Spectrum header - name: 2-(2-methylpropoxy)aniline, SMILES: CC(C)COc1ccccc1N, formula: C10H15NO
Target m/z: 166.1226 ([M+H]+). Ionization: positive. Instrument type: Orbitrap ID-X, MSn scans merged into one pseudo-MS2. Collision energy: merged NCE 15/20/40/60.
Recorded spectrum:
[110.060 ... 100; 65.038 ... 77; 57.070 ... 47; 92.049 ... 46; 166.123 ... 19; 41.038 ... 9; 93.033 ... 8]
